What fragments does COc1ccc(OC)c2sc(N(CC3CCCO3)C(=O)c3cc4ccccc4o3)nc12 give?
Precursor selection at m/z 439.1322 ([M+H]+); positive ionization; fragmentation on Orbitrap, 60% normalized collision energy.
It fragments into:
**dominant** 145.0281
**intermediate** 43.0177 / 67.0539 / 89.0382 / 247.0540
**minor** 57.0697 / 219.0226 / 234.0461 / 249.0695
